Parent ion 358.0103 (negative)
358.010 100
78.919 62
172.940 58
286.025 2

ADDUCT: [M-H]-
FORMULA: C14H15BrFNO4
FRAGMENTS: 172.940 C6H3BrF-, 78.919 Br-
DIAGNOSTIC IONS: 78.919 = bromide
SMILES: O=C(O)CN(C(=O)c1cc(F)ccc1Br)C1CCOCC1
INSTRUMENT: Bruker timsTOF Pro 2
COLLISION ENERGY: 20 eV
CCS: 170.8
